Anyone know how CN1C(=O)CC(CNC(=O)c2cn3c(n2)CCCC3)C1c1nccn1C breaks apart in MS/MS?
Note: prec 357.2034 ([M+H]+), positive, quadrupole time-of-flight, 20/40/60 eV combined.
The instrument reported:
357.2042 100
149.0715 87
110.0604 78
180.1136 12
82.0651 10
166.0979 9
121.0763 8
178.0980 7
83.0603 5
192.1133 5
107.0244 4
133.0764 2
326.1613 2
CCS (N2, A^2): 190.9
